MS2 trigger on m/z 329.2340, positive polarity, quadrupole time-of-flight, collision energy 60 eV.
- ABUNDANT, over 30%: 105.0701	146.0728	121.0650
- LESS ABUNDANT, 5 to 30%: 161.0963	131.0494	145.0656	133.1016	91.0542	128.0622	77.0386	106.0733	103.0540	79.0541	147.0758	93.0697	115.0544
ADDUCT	[M+H]+
FORMULA	C19H28N4O
PRECURSOR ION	C19H29N4O+
FRAGMENTS	146.0728 C8H8N3+; 121.0650 C8H9O+; 105.0701 C8H9+
DIAGNOSTIC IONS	91.0542 = benzyl/tropylium, 77.0386 = phenyl
GROUPS	secondary amine, tertiary amine, benzene ring, pyrazole
SMILES	Cc1ccc2c(c1)OCCCC2NCC(c1cnn(C)c1)N(C)C
